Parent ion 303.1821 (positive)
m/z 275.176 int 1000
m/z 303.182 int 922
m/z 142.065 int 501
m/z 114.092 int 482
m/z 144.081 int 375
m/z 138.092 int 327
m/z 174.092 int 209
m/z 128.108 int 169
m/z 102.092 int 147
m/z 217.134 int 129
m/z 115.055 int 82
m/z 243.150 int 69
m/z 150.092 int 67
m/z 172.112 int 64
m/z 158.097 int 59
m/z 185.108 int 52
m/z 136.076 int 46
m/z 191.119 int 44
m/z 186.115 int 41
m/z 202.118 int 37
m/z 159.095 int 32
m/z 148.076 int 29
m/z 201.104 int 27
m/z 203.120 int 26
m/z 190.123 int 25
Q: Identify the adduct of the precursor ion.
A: [M+H]+
Q: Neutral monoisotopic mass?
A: 302.1743
Q: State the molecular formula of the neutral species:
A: C16H22N4O2
Q: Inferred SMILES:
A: COCc1cccc(-n2cc(CN3CCOCC3C)nn2)c1
Q: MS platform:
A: Bruker timsTOF Pro 2
Q: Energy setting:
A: 20 eV
Q: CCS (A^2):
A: 180.4
